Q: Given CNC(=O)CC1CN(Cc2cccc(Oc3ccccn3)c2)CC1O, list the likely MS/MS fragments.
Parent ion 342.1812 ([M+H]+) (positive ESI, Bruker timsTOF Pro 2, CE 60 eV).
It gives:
Ion m/z	height (%)
78.035	7
89.039	9
91.055	2
127.055	4
128.061	9
129.070	8
154.066	14
156.081	9
182.061	3
183.068	100
